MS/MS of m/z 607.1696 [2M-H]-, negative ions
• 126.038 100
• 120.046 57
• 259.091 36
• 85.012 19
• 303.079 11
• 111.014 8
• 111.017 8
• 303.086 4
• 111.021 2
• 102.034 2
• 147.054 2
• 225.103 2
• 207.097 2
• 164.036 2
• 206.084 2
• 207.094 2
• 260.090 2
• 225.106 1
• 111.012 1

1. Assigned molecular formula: C15H16N2O3S
2. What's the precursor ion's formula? C30H31N4O6S2-
3. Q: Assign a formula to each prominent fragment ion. 259.091 C14H15N2OS-; 126.038 C6H8NS-; 120.046 C7H6NO-; 111.014 C5H5NS-
4. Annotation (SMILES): N(CCc1sc(C)nc1C)C(=O)c1cccc(C(=O)O)c1
5. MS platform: Bruker timsTOF Pro 2
6. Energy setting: 60 eV
7. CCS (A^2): 241.5
